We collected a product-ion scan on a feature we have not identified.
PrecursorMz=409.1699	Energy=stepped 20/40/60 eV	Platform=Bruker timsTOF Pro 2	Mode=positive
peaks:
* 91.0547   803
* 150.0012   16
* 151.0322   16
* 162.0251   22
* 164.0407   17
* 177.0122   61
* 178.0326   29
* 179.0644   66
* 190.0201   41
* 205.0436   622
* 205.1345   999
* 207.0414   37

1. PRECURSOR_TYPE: [M+H]+
2. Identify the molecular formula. C22H24N4O2S
3. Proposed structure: CCc1ccc2nc(NC(=O)NCC3CC(=O)N(Cc4ccccc4)C3)sc2c1
4. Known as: 1-[(1-benzyl-5-oxopyrrolidin-3-yl)methyl]-3-(6-ethyl-1,3-benzothiazol-2-yl)urea
